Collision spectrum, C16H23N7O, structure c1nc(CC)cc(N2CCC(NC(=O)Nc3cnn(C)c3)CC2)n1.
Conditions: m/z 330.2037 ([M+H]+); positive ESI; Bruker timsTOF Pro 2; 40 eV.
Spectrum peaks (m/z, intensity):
strong (>30%): 136.088 [C7H10N3+] 233.140 [C12H17N4O+]
medium (5-30%): 162.103 [C9H12N3+] 190.135 [C11H16N3+] 207.161 [C11H19N4+]
weak (<5%): 98.071 [C4H8N3+] 109.076 [C6H9N2+] 124.051 [C5H6N3O+]
